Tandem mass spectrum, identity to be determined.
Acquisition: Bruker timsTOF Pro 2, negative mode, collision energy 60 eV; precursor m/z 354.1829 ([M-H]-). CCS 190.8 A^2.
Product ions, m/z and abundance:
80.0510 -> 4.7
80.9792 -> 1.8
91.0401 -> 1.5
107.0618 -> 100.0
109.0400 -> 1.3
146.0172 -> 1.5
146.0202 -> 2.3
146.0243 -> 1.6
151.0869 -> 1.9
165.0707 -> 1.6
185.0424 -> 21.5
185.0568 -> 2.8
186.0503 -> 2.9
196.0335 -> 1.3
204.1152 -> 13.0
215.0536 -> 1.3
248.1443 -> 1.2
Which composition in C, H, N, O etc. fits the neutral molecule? C20H25N3O3. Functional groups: amide; benzene ring; pyrazole. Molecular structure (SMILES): CC1Cc2c(C(=O)N3Cc4ccccc4OC(C)(C)C3)n[nH]c2C(C)O1.
